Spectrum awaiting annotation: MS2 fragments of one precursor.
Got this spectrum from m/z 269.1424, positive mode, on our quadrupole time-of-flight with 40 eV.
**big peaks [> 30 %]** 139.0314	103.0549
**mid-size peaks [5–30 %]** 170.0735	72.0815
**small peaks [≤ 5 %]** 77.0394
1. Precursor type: [M+H]+
2. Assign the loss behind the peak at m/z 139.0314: C6H14N2O
3. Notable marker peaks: 77.0394 = phenyl, 72.0815 = valine immonium
4. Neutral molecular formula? C14H21ClN2O
5. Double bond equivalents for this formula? 5
6. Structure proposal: CC(C)C(N)C(=O)N(C)CCc1ccc(Cl)cc1
